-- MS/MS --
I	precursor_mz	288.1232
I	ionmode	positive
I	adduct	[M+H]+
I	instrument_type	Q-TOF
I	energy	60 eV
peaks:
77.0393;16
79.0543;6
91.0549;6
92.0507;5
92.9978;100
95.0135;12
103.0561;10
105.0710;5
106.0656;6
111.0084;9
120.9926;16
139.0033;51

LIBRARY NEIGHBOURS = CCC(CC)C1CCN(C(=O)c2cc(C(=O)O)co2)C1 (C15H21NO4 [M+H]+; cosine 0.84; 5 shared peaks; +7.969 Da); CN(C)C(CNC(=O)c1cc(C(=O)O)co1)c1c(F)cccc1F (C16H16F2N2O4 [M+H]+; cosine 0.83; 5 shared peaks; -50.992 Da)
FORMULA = C16H17NO4
DIAGNOSTIC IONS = 91.0549 = benzyl/tropylium, 77.0393 = phenyl
NAME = 5-[(2,5-diethylphenyl)carbamoyl]furan-3-carboxylic acid
SMILES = O=C(O)c1coc(C(=O)Nc2cc(CC)ccc2CC)c1
